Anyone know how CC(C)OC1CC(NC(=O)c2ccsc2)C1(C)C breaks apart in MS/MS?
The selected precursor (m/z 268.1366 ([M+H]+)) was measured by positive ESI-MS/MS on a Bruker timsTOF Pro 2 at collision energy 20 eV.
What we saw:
110.991 : 100% [C5H3OS+]
208.080 : 27% [C11H14NOS+]
226.091 : 24% [C11H16NO2S+]
268.138 : 13% [C14H22NO2S+]
81.071 : 4% [C6H9+]
128.018 : 3% [C5H6NOS+]
